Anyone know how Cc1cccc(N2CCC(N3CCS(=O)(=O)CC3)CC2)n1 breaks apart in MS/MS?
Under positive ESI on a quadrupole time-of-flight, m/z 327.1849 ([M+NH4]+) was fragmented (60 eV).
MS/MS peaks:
78.035; 8.4
93.058; 20.6
106.066; 100.0
108.069; 8.9
134.061; 58.5
151.087; 12.3
172.113; 13.6
189.139; 15.9
